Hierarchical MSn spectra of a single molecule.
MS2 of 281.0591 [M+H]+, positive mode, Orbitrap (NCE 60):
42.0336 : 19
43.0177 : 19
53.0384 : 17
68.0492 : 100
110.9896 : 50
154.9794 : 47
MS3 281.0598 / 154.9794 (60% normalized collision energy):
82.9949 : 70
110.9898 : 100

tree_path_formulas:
C12H13N2O4S+, minus C6H10N2O gives C6H3O3S+
FORMULA	C12H12N2O4S
SMILES	Cc1noc(C)c1CNC(=O)c1ccc(C(=O)O)s1
